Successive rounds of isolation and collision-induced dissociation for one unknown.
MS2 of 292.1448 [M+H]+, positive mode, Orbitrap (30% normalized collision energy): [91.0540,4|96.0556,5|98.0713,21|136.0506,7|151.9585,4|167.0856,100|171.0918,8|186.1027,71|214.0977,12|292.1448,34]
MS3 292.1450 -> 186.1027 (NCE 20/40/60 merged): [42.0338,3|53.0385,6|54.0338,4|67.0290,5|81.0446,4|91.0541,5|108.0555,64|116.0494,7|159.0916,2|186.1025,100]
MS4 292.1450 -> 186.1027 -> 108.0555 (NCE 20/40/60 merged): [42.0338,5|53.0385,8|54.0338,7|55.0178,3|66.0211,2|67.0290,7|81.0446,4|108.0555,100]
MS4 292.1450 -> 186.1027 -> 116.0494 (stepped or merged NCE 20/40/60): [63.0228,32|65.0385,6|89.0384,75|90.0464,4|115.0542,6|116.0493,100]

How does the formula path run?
C18H18N3O+ -(C7H6O)-> C11H12N3+ -(C6H6)-> C5H6N3+
C18H18N3O+ -(C7H6O)-> C11H12N3+ -(C3H6N2)-> C8H6N+
{"formula": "C18H17N3O", "smiles": "Cn1cc(NC(=O)C(c2ccccc2)c2ccccc2)cn1"}
